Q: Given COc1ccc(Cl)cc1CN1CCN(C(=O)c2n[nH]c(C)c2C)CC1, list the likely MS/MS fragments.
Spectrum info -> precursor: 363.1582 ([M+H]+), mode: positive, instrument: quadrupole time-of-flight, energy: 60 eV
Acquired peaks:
strong (>30%): 125.016 [C7H6Cl+]
medium (5-30%): 89.039 [C7H5+] 91.055 [C7H7+] 99.000 [C5H4Cl+] 123.056 [C6H7N2O+] 155.026 [C8H8ClO+]
weak (<5%): 127.032 [C7H8Cl+]
CCS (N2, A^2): 190.9
